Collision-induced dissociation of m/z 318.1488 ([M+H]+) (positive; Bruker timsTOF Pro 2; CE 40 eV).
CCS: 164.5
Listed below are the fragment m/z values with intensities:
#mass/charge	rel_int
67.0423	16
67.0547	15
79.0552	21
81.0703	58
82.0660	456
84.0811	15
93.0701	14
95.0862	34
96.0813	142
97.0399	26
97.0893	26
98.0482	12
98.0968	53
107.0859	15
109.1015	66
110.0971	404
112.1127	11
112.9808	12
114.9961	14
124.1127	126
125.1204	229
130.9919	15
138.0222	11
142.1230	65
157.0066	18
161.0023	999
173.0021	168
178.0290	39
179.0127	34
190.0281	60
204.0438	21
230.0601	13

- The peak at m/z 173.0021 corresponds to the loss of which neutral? C8H19NO
- Molecular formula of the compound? C13H23N3O4S
- Present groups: methoxy, aniline nitrogen, sulfonamide
- Structure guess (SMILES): COCCC1CCCCN(S(=O)(=O)c2c(N)noc2C)C1
